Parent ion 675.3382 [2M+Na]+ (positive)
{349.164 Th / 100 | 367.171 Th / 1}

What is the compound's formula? C18H22N4O2
Which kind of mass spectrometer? Bruker timsTOF Pro 2
Energy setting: 40 eV
Collision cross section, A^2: 276.0
